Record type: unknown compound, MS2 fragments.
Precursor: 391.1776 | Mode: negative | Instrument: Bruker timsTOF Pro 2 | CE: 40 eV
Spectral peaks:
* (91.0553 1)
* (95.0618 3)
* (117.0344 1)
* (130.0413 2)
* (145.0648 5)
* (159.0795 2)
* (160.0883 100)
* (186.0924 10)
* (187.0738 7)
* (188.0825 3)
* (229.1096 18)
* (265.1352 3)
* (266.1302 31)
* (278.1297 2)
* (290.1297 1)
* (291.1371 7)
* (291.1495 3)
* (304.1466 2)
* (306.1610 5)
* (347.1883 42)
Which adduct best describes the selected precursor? [M-H]-. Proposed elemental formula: C22H24N4O3. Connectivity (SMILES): Cc1cc(C)n2nc(C)c(C(=O)N3CCC(C(=O)O)(c4ccccc4)CC3)c2n1. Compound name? 4-phenyl-1-{2,5,7-trimethylpyrazolo[1,5-a]pyrimidine-3-carbonyl}piperidine-4-carboxylic acid.
